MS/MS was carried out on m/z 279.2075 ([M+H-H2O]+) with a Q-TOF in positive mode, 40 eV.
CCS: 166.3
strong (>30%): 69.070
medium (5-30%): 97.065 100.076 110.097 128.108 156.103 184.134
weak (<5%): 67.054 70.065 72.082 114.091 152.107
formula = C16H28N2O3
precursor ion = C16H27N2O2+
fragments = 128.108 C7H14NO+; 110.097 C7H12N+; 100.076 C5H10NO+; 97.065 C6H9O+; 69.070 C5H9+
smiles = N(C)(CC(O)CNC(=O)C1(C)CCC1)C(=O)C1(C)CCC1
name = N-{2-hydroxy-3-[(1-methylcyclobutyl)formamido]propyl}-N,1-dimethylcyclobutane-1-carboxamide
